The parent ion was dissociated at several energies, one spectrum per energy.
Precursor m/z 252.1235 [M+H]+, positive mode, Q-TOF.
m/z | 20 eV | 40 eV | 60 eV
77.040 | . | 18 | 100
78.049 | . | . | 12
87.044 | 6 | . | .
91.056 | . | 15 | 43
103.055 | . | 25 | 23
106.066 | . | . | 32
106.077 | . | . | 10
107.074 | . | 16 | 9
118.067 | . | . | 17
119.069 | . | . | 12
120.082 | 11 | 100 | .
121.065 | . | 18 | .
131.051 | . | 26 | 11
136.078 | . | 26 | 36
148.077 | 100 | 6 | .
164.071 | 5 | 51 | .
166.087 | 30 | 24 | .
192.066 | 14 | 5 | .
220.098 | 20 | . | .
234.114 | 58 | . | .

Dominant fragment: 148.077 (C9H10NO+) at low energy, 77.040 (C6H5+) at high energy.
Question: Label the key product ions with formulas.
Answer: 234.114 C13H16NO3+, 220.098 C12H14NO3+, 192.066 C10H10NO3+, 166.087 C9H12NO2+, 164.071 C9H10NO2+, 148.077 C9H10NO+, 136.078 C8H10NO+, 131.051 C9H7O+
Question: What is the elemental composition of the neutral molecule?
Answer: C13H17NO4
Question: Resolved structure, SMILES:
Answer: COCCC(=O)Nc1cc(C(=O)O)c(C)cc1C
